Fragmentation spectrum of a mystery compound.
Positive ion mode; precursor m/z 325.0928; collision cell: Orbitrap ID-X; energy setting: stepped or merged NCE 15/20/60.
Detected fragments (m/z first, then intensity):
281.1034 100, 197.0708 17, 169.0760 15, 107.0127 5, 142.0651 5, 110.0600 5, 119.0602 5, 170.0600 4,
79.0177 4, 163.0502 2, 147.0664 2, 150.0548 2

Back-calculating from [M+H]+, 325.0928 - 1.0073 yields a neutral mass of 324.0855 Da.
We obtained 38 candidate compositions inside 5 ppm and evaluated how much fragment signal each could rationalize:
C16H20O3S2 +0.4 ppm, 66%
C14H20ClF2O2P -0.7 ppm, 66%
C16H12N4O4 -1.0 ppm, 100%
C8H14ClFN8O3 -1.9 ppm, 97%
C9H18ClN6O3P -3.5 ppm, 97%
Formula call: C16H12N4O4 | -1.0 ppm | RDBE 13
Top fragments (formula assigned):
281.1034 C15H13N4O2+, loss of carbon dioxide (CO2)
107.0127 C6H3O2+, loss of C10H10N4O2
79.0177 C5H3O+, loss of C11H10N4O3
Structure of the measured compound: 1-(2,3-DIHYDRO-1,4-BENZODIOXIN-6-YL)-5-(PYRIDIN-2-YL)-1H-1,2,3-TRIAZOLE-4-CARBOXYLIC ACID, C16H12N4O4, O=C(O)c1nnn(-c2ccc3c(c2)OCCO3)c1-c1ccccn1.
